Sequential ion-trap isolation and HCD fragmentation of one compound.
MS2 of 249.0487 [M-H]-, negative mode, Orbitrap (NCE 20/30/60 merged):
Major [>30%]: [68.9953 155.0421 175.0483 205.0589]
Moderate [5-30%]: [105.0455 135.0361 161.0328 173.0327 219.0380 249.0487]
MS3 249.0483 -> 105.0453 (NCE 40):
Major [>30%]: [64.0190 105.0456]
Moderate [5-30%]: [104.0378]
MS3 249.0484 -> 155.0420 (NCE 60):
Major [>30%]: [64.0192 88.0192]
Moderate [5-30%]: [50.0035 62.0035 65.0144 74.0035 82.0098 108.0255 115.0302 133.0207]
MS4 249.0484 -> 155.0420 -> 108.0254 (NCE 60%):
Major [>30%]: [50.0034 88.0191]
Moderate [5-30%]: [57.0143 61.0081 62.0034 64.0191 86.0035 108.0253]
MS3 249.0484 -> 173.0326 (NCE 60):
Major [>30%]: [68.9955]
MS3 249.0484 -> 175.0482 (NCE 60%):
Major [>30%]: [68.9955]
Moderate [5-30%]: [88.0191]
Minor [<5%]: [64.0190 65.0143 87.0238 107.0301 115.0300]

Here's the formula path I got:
C9H8F3N2O3- -(C3H3F3O3)-> C6H5N2-
C9H8F3N2O3- -(C2H3FO3)-> C7H5F2N2- -(CH2FN)-> C6H3FN-
C9H8F3N2O3- -(C2H4O3)-> C7H4F3N2-
C9H8F3N2O3- -(C2H2O3)-> C7H6F3N2-
FORMULA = C9H9F3N2O3
SMILES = O=C(O)Cn1nc(C(F)(F)F)c2c1CCOC2
